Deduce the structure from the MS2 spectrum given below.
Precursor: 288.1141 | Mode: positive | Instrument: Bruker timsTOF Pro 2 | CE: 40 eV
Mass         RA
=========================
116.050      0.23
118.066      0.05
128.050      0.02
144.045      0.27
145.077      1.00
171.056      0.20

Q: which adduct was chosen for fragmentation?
[M+H]+
Best-fit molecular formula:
C18H13N3O
Molecular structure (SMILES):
O=C(Nc1cnc2ccccc2c1)c1cccc2cc[nH]c12
